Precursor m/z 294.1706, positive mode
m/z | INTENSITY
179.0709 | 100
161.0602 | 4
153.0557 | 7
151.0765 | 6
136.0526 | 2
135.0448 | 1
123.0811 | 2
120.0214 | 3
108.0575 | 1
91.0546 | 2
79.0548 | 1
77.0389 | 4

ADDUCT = [M+H]+
CANDIDATE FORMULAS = C13H24FNO5 (-1.8 ppm), C16H23NO4 (+2.1 ppm), C14H25F2NOS (+2.8 ppm), C11H24ClN5O2 (+5.0 ppm), C16H24ClN3 (-8.7 ppm); 14 CHNOPSFCl formulas within 10 ppm
FORMULA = C16H23NO4
FRAGMENTS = 179.0709 C10H11O3+; 153.0557 C8H9O3+; 151.0765 C9H11O2+
RDBE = 6
SMILES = COc1cc(CNCC2(O)CCCC2)cc2c1OCCO2
INSTRUMENT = Bruker timsTOF Pro 2
COLLISION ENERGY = 40 eV
